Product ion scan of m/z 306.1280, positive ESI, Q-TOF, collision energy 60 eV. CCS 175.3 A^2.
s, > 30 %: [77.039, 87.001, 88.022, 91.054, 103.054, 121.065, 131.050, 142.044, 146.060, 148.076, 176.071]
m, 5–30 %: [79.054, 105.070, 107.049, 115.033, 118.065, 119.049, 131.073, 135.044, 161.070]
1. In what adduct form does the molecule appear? [M+H]+
2. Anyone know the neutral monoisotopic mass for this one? 305.1198
3. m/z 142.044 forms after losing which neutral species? C10H12O2
4. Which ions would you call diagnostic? 121.065 = methoxybenzyl, 107.049 = hydroxybenzyl, 91.054 = benzyl/tropylium, 77.039 = phenyl
5. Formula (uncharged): C15H19N3O2S
6. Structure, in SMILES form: CCc1nsc(N2CCc3cc(OC)c(OC)cc3C2)n1
